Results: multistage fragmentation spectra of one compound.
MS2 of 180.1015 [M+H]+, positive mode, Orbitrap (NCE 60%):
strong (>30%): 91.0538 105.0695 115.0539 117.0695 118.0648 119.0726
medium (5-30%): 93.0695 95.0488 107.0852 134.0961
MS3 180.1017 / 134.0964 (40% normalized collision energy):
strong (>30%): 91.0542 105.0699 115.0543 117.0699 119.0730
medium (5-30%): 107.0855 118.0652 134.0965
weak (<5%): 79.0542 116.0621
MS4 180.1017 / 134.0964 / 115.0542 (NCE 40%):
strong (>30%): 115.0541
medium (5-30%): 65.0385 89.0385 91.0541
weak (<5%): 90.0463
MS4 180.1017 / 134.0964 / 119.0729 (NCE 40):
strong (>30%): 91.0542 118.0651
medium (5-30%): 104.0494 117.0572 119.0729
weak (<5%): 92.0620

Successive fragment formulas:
C10H14NO2+, minus CH2O2 gives C9H12N+, minus H5N gives C9H7+
C10H14NO2+, minus CH2O2 gives C9H12N+, minus CH3 gives C8H9N+
1. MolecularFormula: C10H13NO2
2. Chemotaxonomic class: Organic acids and derivatives / Carboxylic acids and derivatives
3. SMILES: Cc1cccc(CC(N)C(=O)O)c1
4. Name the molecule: 3-Methyl-L-phenylalanine
